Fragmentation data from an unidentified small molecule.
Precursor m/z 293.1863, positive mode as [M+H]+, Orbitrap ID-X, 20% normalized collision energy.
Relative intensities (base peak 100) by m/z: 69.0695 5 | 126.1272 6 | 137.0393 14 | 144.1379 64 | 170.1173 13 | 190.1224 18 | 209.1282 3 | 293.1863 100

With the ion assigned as [M+H]+, the free molecule has mass 293.1863 - 1.0073 = 292.1790.
Formula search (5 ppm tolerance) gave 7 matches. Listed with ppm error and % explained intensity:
C16H24N2O3 +1.1 ppm, 88%
C9H24N8OS -1.2 ppm, 74%
C11H25ClN6O +4.1 ppm, 78%
C10H25N6O2P +4.7 ppm, 88%
Tie-break: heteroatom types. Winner C16H24N2O3 (+1.1 ppm, RDBE 6); runner-up C10H25N6O2P needs more element kinds.
Product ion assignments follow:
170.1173 C9H16NO2+, loss of C7H9NO
144.1379 C8H18NO+, loss of C8H7NO2
126.1272 C8H16N+, loss of C8H9NO3
69.0695 C5H9+, loss of C11H16N2O3
Answer: C16H24N2O3, c1cc(NC(=O)N2CCC(CC)(CO)CC2)cc(OC)c1
